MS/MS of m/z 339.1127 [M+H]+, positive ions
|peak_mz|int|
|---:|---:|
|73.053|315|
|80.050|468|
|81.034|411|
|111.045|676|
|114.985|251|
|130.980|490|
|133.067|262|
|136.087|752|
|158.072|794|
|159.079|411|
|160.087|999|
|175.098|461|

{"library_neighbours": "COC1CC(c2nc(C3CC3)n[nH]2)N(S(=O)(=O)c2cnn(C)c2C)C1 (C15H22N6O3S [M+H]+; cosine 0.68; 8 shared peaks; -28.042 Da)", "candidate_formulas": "C14H18N4O4S (+1.6 ppm), C11H16F6N2O3 (-3.2 ppm), C9H19ClN8O2S (+4.1 ppm), C13H23Cl2F3O2 (+8.0 ppm); 82 CHNOPSFCl formulas within 10 ppm", "formula": "C14H18N4O4S", "precursor_ion": "C14H19N4O4S+", "fragments": "160.087 C9H10N3+, 158.072 C9H8N3+, 136.087 C7H10N3+", "rdbe": "8", "smiles": "COC1CC(c2nc(C3CC3)n[nH]2)N(S(=O)(=O)c2ccco2)C1", "instrument": "Bruker timsTOF Pro 2", "collision_energy": "40 eV", "ccs": "173.3"}
